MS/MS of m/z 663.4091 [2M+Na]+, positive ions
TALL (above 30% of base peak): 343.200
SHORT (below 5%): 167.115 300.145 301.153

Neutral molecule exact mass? 320.2100. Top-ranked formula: C18H28N2O3. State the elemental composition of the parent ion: C36H56N4NaO6+. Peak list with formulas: 343.200 C18H28N2NaO3+. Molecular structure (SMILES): CC(C)Oc1ccccc1CC(=O)N(C)CC(=O)NC(C)(C)C. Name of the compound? N-tert-butyl-2-{N-methyl-2-[2-(propan-2-yloxy)phenyl]acetamido}acetamide. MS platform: Bruker timsTOF Pro 2. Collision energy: stepped 20/40/60 eV. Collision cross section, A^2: 247.2.
